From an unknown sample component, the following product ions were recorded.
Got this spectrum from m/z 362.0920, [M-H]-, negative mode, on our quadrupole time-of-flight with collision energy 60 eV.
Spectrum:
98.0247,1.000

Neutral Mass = 363.0986
Precursor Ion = C17H17ClN3O4-
Fragments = 98.0247 C4H4NO2-
Formula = C17H18ClN3O4
Rdbe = 10
Groups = amide, lactam, imide, benzene ring, aryl chloride
Smiles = O=C(CCN1C(=O)CCC1=O)Nc1cc(N2CCCC2=O)ccc1Cl
